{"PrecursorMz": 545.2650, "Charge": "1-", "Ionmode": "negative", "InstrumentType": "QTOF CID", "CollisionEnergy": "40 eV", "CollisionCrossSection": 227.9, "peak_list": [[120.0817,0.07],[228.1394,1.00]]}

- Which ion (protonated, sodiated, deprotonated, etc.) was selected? [2M-H]-
- Neutral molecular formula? C16H19NO3
- What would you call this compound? 2-{3-[2-(cyclopent-2-en-1-yl)acetamido]phenyl}propanoic acid
- Structure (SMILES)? CC(C(=O)O)c1cccc(NC(=O)CC2C=CCC2)c1
